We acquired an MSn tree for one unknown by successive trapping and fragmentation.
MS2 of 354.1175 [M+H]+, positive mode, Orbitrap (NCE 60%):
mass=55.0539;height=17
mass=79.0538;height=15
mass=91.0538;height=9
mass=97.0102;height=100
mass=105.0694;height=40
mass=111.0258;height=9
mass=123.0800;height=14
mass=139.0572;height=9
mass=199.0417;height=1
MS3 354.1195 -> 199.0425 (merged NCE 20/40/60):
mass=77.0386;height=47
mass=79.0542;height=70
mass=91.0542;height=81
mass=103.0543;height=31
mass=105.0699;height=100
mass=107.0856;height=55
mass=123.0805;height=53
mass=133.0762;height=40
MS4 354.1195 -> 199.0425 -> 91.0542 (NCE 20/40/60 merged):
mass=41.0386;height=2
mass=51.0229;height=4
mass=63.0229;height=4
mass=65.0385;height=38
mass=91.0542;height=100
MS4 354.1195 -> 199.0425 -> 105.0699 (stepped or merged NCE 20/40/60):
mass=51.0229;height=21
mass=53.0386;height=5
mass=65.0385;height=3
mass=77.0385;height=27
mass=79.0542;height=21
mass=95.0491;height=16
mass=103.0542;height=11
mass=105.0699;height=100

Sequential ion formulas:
C17H24NO3S2+ -(C8H13NS)-> C9H11O3S+ -(C2H4O3S)-> C7H7+
C17H24NO3S2+ -(C8H13NS)-> C9H11O3S+ -(CH2O3S)-> C8H9+
1. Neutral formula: C17H23NO3S2
2. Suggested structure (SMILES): COc1cc(C)c(C)cc1S(=O)(=O)NCC(C)(C)c1ccsc1
